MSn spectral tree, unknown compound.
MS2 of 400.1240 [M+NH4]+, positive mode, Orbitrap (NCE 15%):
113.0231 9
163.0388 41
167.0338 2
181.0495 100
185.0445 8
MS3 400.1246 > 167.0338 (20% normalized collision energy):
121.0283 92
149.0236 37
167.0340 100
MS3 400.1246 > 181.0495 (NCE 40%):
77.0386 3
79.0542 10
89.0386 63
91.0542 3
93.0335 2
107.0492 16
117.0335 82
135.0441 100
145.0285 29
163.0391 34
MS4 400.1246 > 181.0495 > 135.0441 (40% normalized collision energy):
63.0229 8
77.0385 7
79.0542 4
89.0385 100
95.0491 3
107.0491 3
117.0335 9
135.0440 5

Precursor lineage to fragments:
C17H22NO10+ -(C9H15NO6)-> C8H7O4+
C17H22NO10+ -(C8H13NO6)-> C9H9O4+ -(CH2O2)-> C8H7O2+
Which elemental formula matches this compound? C17H18O10. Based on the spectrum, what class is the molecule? Cinnamic acids and derivatives / Hydroxycinnamic acids and derivatives. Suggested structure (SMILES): O=C(C=Cc1ccc(O)c(O)c1)OC1C(O)C=C(C(=O)O)OC1C(O)CO.
